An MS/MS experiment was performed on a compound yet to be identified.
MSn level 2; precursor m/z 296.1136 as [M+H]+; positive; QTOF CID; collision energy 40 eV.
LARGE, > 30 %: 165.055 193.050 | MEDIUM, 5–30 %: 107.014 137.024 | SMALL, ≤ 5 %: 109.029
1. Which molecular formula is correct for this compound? C14H17NO6
2. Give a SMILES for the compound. COc1cc(C(=O)NCC(C)C(=O)O)cc2c1OCCO2
